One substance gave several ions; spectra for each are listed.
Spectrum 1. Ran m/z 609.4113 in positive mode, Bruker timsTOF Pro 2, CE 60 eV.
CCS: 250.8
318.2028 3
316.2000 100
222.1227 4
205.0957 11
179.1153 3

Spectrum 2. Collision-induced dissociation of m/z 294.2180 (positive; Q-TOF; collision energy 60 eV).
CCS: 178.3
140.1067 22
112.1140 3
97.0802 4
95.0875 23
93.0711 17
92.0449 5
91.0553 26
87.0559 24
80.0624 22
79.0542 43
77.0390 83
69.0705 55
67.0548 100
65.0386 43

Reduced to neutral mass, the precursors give 293.2110 from 609.4113 as [2M+Na]+; 293.2107 from 294.2180 as [M+H]+.
{"formula": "C16H27N3O2", "fragments": "from the [M+H]+ precursor, 79.0542 C6H7+, 77.0390 C6H5+, 69.0705 C5H9+, 67.0548 C5H7+, 65.0386 C5H5+", "smiles": "O=C(NCCNC(=O)C1CCCC1)NC(C1CC1)C1CC1"}
